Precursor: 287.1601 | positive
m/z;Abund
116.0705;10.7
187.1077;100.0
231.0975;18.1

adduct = [M+H]+
formula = C13H22N2O5
precursor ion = C13H23N2O5+
groups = carboxylic acid, amide, carbamate, pyrrolidine
smiles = CC(NC(=O)OC(C)(C)C)C(=O)N1CCCC1C(=O)O
name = Boc-ala-pro-oh
instrument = Orbitrap ID-X
collision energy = NCE 15
